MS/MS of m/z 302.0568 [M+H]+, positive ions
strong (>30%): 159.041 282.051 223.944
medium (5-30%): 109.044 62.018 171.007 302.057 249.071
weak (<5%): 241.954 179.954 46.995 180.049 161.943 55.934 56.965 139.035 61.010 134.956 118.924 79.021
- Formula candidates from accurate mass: C10H13ClN5O2P (-0.1 ppm), C10H7N9OS (+0.3 ppm), C12H10F3N3OS (-0.5 ppm), C14H14ClF2NS (-2.8 ppm), C8H17FN3O2PS2 (+3.8 ppm); 28 CHNOPSFCl formulas within 5 ppm
- Candidate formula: C12H10F3N3OS
- Deduce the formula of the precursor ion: C12H11F3N3OS+
- Fragment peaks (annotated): 282.051 C12H10F2N3OS+, 159.041 C8H6F3+, 109.044 C7H6F+
- Proposed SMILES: Cc1n[nH]c(SCc2cccc(C(F)(F)F)c2)nc1=O
- Which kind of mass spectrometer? Orbitrap ID-X
- Energy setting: stepped or merged NCE 15/20/30/60
